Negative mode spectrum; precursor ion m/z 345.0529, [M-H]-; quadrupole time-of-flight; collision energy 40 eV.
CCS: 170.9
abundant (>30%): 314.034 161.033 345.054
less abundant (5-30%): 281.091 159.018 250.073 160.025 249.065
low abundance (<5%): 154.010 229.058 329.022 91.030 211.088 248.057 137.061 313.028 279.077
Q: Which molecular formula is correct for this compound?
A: C14H13F3N2O3S
Q: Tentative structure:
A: COCc1cccc(S(=O)(=O)Nc2cccc(C(F)(F)F)n2)c1
